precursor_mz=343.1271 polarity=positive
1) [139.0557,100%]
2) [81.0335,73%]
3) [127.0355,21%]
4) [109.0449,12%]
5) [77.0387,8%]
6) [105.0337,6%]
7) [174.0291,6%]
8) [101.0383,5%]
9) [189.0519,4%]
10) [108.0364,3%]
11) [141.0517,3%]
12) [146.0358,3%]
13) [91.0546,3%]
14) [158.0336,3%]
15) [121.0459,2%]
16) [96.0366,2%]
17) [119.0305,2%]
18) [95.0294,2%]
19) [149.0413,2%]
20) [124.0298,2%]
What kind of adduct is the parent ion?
[M+H]+
Exact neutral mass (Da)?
342.1191
Determine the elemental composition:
C16H17F3N2O3
Give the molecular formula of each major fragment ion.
139.0557 C8H8FO+, 109.0449 C7H6F+, 105.0337 C7H5O+, 81.0335 C5H5O+, 77.0387 C6H5+
Can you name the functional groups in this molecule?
methoxy, urea, benzene ring, furan, aryl fluoride
Proposed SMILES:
COc1ccc(C(NC(=O)N(C)Cc2ccco2)C(F)F)cc1F
MS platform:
Bruker timsTOF Pro 2
Collision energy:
60 eV
CCS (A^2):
173.1
